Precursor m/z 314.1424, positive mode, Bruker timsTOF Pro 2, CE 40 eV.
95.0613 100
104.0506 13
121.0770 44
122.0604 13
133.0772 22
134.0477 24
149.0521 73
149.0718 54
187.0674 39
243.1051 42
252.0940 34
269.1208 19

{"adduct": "[M+H]+", "formula": "C16H16FN5O", "fragments": "252.0940 C15H11FN3+; 243.1051 C13H12FN4+; 187.0674 C11H8FN2+; 149.0718 C8H9N2O+; 149.0521 C8H6FN2+", "smiles": "Cn1cc(C2CN(c3cccc(F)c3C#N)CC2C(N)=O)cn1"}
